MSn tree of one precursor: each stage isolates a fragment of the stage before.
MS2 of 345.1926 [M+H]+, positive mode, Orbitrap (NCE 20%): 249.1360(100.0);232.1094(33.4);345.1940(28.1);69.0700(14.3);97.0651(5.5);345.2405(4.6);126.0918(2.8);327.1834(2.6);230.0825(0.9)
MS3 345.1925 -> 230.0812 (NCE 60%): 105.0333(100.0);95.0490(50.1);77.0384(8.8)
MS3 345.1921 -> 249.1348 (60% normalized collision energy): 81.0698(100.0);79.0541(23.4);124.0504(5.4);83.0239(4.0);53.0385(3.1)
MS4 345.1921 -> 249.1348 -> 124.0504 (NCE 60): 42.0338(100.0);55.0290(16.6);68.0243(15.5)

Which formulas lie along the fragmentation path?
C18H25N4O3+ -(C6H8O)-> C12H17N4O2+ -(C7H11NO)-> C5H6N3O+
Chemical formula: C18H24N4O3
Tentative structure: Cc1nc(-c2noc(C3CCC(NC(=O)C4CCCC4)CC3)n2)co1
